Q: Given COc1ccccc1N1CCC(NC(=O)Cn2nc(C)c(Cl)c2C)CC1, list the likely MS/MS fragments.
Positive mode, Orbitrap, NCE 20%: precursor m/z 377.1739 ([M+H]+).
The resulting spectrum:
m/z, intensité
377.1736, 100
190.1223, 35
254.1058, 7
188.1067, 6
136.0754, 3
160.0741, 3
